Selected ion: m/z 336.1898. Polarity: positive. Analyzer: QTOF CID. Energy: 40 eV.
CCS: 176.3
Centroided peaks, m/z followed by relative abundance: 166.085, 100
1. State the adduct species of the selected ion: [M+H]+
2. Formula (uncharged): C15H24F3N3O2
3. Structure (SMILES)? NC(=O)CC1CCCCN1C(=O)CN1CCC(C(F)(F)F)CC1
4. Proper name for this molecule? 2-(1-{2-[4-(trifluoromethyl)piperidin-1-yl]acetyl}piperidin-2-yl)acetamide
